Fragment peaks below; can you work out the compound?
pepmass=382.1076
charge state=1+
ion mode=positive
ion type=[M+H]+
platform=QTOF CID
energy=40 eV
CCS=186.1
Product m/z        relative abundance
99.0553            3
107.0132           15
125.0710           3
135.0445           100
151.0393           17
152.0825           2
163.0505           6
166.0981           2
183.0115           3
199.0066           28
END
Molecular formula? C16H19N3O6S. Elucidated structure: CCc1nnc(C2CN(S(=O)(=O)c3ccc4c(c3)OCCO4)CCO2)o1.
